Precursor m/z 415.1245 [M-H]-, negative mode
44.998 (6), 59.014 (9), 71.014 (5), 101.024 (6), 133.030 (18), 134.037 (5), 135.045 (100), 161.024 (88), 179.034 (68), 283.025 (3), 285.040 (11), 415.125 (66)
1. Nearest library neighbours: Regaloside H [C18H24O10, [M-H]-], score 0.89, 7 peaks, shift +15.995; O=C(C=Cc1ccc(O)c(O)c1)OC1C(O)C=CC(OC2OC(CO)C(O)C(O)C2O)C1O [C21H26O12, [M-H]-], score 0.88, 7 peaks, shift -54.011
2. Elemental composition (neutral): C18H24O11
3. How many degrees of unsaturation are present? 7
4. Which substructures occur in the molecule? ester, phenol, alcohol, glycoside, benzene ring
5. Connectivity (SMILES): O=C(C=Cc1ccc(O)c(O)c1)OCC(O)COC1OC(CO)C(O)C(O)C1O
6. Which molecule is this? Regaloside C
7. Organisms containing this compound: Lilium pardalinum, Lilium martagon and others
8. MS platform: Orbitrap ID-X
9. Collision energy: merged NCE 20/45/60
